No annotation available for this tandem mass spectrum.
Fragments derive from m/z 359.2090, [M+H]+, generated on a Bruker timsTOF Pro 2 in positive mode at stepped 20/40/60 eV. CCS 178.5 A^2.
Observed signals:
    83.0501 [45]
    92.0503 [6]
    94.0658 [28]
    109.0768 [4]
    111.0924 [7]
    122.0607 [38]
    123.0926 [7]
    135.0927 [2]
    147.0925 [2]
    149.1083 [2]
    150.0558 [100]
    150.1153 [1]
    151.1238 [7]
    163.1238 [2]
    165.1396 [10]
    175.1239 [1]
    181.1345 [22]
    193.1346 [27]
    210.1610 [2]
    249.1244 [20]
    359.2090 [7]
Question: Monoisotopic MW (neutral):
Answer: 358.2005
Question: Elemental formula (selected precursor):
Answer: C19H27N4O3+
Question: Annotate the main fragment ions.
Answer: 150.0558 C8H8NO2+; 122.0607 C7H8NO+; 83.0501 C5H7O+
Question: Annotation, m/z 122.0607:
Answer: C7H8NO+
Question: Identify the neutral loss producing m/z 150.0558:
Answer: C11H19N3O
Question: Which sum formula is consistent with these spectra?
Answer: C19H26N4O3
Question: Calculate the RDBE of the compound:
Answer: 9
Question: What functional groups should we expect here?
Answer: amide; pyridine; pyrazole
Question: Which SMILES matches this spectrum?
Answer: Cc1ccn(CC(=O)NCC2CCOC2c2c(C)nn(C)c2C)c(=O)c1
